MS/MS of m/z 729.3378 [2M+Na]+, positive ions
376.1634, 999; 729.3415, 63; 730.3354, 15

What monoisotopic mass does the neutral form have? 353.1739. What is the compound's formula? C20H23N3O3. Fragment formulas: 376.1634 C20H23N3NaO3+. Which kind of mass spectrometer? Bruker timsTOF Pro 2. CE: 20 eV. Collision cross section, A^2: 266.4.
